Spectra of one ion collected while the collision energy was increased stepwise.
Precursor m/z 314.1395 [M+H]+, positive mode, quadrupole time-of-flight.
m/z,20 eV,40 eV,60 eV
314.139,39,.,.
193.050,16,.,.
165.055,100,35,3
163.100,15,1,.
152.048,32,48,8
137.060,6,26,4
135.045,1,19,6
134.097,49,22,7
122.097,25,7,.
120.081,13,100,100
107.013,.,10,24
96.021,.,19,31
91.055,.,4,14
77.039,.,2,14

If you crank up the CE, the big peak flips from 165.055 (C9H9O3+) to 120.081 (C8H10N+).
formula: C18H19NO4
smiles: Cc1ccc(NC(=O)COc2ccc3c(c2)OCCO3)c(C)c1
